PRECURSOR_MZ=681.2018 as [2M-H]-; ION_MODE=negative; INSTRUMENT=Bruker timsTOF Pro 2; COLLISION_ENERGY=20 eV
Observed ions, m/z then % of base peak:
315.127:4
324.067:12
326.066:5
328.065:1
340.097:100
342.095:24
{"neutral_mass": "341.1043", "formula": "C17H16ClN5O", "fragments": "340.097 C17H15ClN5O-, 324.067 C16H11ClN5O-", "groups": "amide, benzene ring, pyridine, aryl chloride", "smiles": "c1c(Cl)ccc2c(C(=O)NC3CCc4nc(C)nn4C3)ccnc12"}
